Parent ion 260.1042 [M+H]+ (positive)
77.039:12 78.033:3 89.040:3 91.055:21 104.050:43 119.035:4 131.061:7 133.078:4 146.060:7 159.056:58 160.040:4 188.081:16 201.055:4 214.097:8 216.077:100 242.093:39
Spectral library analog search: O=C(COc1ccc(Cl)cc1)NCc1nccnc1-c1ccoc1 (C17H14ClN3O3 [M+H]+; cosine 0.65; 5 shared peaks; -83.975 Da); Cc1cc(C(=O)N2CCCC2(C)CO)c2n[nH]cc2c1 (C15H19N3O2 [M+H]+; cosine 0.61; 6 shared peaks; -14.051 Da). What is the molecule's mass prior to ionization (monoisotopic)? 259.0957. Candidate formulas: C10H14FN3O4 (+0.3 ppm), C11H18NO4P (-1.6 ppm), C13H13N3O3 (+4.8 ppm), C11H15F2N3S (+5.6 ppm), C9H19ClFNO4 (-6.7 ppm); 22 CHNOPSFCl formulas within 10 ppm. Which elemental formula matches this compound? C13H13N3O3. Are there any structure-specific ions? 77.039 = phenyl. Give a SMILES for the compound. Cc1ccc(-c2noc(C3NC(=O)OC3C)n2)cc1. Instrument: Bruker timsTOF Pro 2. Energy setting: 20/40/60 eV combined. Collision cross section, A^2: 153.7.
